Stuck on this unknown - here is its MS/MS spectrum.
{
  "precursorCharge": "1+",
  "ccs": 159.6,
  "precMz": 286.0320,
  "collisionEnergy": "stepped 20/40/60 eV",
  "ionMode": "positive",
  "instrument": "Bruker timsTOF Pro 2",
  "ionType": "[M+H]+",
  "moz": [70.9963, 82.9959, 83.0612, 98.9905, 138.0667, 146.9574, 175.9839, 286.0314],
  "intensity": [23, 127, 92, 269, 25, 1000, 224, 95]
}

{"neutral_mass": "285.0242", "fragments": "175.9839 C5H6NO2S2+, 146.9574 C4H3O2S2+, 83.0612 C4H7N2+, 82.9959 C4H3S+", "formula": "C10H11N3O3S2", "rdbe": "7", "groups": "sulfonamide; thiophene", "smiles": "O=S(=O)(NCc1nc(C2CC2)no1)c1cccs1"}
